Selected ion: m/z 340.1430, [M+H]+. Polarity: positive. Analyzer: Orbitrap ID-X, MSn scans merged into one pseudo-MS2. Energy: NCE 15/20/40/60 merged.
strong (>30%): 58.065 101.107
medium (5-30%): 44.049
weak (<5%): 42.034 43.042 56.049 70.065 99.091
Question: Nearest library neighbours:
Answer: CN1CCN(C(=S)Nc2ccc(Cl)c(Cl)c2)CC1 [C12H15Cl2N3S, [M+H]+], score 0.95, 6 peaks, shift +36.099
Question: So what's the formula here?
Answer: C14H21N5O3S
Question: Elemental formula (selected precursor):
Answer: C14H22N5O3S+
Question: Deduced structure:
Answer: CN1CCN(C(=O)Nc2ccc3c(c2)N(C)S(=O)(=O)N3C)CC1
